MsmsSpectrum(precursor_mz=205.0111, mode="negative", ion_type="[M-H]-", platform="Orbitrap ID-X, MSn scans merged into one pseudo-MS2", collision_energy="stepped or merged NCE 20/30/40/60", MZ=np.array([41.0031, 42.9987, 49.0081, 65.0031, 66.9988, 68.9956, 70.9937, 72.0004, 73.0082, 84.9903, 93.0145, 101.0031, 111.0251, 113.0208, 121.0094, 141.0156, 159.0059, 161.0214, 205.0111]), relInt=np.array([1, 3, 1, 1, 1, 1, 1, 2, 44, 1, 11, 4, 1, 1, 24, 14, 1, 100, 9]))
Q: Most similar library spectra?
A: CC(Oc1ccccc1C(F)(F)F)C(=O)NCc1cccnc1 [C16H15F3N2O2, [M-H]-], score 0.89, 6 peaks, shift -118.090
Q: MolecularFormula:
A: C8H5F3O3
Q: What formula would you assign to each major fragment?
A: 161.0214 C7H4F3O-, 141.0156 C7H3F2O-, 121.0094 C7H2FO-, 101.0031 C7HO-, 73.0082 C6H-
Q: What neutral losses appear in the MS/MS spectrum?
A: CO2 (carbon dioxide) to 161.0214
Q: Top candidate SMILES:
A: O=C(O)c1cc(O)cc(C(F)(F)F)c1
